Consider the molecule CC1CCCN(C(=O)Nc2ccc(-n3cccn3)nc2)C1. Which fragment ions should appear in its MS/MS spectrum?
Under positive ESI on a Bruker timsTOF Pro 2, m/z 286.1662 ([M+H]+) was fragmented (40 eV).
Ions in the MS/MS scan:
[117.058, 0.19], [119.025, 0.10], [131.061, 0.04], [133.040, 0.05], [158.048, 0.07], [159.055, 0.06], [160.052, 0.08], [187.062, 1.00]
